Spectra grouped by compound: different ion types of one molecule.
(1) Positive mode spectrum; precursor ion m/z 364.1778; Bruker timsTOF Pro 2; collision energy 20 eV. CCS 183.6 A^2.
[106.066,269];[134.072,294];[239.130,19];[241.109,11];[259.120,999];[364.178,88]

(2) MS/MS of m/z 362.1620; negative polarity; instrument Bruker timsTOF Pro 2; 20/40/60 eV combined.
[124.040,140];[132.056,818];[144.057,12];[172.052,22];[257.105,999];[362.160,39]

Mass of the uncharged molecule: 363.1705 from 364.1778 as [M+H]+; 363.1693 from 362.1620 as [M-H]-.
Formula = C20H21N5O2
Fragments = from the [M+H]+ precursor, 259.120 C13H15N4O2+, 134.072 C7H8N3+, 106.066 C7H8N+
Smiles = O=C(CNC(=O)C1CC1)Nc1nc2ccccc2n1CCc1ccccn1
Name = 2-(cyclopropylformamido)-N-{1-[2-(pyridin-2-yl)ethyl]-1H-1,3-benzodiazol-2-yl}acetamide
